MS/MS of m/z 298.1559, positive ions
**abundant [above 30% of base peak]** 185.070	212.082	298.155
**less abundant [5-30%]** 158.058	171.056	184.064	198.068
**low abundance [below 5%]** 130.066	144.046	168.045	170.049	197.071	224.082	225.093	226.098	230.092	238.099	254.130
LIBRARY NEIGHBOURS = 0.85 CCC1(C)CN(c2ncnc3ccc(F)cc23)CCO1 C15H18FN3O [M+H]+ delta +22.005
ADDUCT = [M+H]+
FORMULA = C17H19N3O2
PRECURSOR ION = C17H20N3O2+
GROUPS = benzene ring; morpholine; furan; pyrimidine
SMILES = CC(C)C1CN(c2ncnc3c2oc2ccccc23)CCO1
INSTRUMENT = Bruker timsTOF Pro 2
COLLISION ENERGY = 40 eV
